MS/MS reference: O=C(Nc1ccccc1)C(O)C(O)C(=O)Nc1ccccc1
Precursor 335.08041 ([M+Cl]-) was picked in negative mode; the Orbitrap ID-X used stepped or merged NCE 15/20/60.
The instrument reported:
30-100%: m/z 299.10281 [C16H15N2O4-]; 178.05006; 148.03972 [C8H6NO2-]; 92.04997 [C6H6N-]
5-30%: m/z 206.04490 [C10H8NO4-]; 59.01330 [C2H3O2-]; 162.05530 [C9H8NO2-]; 120.04485 [C7H6NO-]
